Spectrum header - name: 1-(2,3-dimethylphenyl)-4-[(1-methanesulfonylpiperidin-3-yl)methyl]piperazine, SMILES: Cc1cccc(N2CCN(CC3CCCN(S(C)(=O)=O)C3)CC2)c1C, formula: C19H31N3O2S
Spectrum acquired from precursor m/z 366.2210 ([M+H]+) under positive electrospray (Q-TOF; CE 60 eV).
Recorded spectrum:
30-100%: 148.113, 133.089, 122.027, 132.081, 188.131, 98.097, 160.113
5-30%: 82.065
